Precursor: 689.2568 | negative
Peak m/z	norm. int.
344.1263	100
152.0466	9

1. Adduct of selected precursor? [2M-H]-
2. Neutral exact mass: 345.1325
3. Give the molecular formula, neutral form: C17H19N3O5
4. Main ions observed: 344.1263 C17H18N3O5-; 152.0466 C6H6N3O2-
5. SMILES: COc1ccccc1CC(CNC(=O)c1ccc(=O)n(C)n1)C(=O)O
6. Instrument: Bruker timsTOF Pro 2
7. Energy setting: stepped 20/40/60 eV
8. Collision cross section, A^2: 249.4
